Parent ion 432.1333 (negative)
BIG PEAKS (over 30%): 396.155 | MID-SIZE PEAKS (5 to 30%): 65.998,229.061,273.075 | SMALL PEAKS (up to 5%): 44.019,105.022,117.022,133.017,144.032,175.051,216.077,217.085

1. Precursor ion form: [M+Cl]-
2. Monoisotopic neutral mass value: 397.1638
3. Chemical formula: C21H23N3O5
4. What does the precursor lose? ClH (hydrogen chloride) to 396.155
5. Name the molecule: Navarixin
6. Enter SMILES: CCC(Nc1c(Nc2cccc(C(=O)N(C)C)c2O)c(=O)c1=O)c1ccc(C)o1
7. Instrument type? Orbitrap ID-X
8. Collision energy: NCE 15/20/60 merged
